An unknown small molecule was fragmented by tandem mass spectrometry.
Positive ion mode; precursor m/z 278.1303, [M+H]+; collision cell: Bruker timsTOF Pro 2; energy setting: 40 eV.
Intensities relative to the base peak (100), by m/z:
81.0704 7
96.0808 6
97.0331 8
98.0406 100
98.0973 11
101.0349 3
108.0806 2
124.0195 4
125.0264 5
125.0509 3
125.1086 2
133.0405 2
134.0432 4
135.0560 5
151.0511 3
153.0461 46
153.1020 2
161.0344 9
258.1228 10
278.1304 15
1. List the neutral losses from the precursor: FH (hydrogen fluoride) to 258.1228
2. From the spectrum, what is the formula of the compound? C14H16FN3O2
3. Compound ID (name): 4-(3-fluoropyridine-4-carbonyl)-decahydroquinoxalin-2-one
4. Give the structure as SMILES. C12CCCCC1NC(=O)CN2C(=O)c1ccncc1F
